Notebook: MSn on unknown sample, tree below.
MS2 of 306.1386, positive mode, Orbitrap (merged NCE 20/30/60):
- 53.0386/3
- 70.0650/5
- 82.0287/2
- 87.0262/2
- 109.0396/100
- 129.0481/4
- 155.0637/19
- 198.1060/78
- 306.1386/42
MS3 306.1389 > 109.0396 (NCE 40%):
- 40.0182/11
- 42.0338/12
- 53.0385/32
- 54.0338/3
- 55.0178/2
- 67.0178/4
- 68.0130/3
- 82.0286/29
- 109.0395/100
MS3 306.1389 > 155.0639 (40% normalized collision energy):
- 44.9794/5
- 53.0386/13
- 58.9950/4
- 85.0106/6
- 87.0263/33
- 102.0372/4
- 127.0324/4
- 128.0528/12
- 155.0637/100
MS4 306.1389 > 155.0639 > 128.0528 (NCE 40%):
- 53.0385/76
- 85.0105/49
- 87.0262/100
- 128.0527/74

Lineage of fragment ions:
C14H20N5OS+ -(C9H15N3S)-> C5H5N2O+
C14H20N5OS+ -(C7H9N3O)-> C7H11N2S+ -(CHN)-> C6H10NS+
Question: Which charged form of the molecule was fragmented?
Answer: [M+H]+
Question: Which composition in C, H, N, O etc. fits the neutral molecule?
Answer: C14H19N5OS
Question: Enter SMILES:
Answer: Cc1nc(N2CCN(C(=O)c3cn[nH]c3C)CC2)sc1C
